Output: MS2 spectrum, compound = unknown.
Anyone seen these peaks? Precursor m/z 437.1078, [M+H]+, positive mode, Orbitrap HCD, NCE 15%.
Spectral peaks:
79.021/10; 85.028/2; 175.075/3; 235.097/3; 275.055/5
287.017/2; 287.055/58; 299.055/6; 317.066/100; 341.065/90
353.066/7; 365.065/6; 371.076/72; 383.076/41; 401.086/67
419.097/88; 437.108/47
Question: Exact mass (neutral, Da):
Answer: 436.1006
Question: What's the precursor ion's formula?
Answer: C20H21O11+
Question: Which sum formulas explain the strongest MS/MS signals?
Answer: 419.097 C20H19O10+, 401.086 C20H17O9+, 371.076 C19H15O8+, 341.065 C18H13O7+, 317.066 C16H13O7+
Question: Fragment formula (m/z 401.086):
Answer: C20H17O9+
Question: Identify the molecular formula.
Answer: C20H20O11
Question: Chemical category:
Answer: Organoheterocyclic compounds / Benzopyrans
Question: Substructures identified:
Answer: phenol; alcohol; methoxy; benzene ring
Question: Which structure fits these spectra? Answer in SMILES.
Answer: COc1cc2c(=O)c3c(O)c(C4OC(CO)C(O)C(O)C4O)c(O)cc3oc2cc1O
Question: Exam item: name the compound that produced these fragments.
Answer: 7-O-Methylmangiferin
Question: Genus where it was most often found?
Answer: Polygala
